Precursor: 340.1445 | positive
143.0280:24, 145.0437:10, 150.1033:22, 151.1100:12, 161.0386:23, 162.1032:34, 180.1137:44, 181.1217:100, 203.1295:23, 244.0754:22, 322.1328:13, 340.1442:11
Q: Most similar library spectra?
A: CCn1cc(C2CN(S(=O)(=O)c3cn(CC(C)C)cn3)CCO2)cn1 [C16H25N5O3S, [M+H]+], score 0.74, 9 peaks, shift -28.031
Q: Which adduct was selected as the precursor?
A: [M+H]+
Q: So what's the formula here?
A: C14H21N5O3S
Q: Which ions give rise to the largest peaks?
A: 180.1137 C9H14N3O+; 162.1032 C9H12N3+; 143.0280 C5H7N2OS+
Q: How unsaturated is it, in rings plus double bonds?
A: 7
Q: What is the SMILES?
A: O1CCC(NS(=O)(=O)c2cn(C)c(C)n2)C1c1cnn(CC)c1
Q: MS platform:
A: Bruker timsTOF Pro 2
Q: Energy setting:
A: 20 eV
Q: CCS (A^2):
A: 176.9
